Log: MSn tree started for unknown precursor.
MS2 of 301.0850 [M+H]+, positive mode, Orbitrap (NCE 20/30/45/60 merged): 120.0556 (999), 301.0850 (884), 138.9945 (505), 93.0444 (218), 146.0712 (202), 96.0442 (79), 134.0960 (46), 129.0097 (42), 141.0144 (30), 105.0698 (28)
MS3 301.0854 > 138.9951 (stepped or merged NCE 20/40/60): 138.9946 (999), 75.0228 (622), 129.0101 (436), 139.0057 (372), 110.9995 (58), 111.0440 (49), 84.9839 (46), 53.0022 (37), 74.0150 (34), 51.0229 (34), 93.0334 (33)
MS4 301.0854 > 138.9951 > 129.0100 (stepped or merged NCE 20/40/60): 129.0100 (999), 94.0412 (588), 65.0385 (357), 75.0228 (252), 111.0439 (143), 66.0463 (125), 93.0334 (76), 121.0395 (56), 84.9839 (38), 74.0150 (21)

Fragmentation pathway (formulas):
C15H14ClN4O+ -(C8H10N4)-> C7H4ClO+
- Which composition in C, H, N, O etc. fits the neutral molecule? C15H13ClN4O
- Proposed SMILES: CC(NC(=O)c1ccc(Cl)cc1)c1nnc2ccccn12
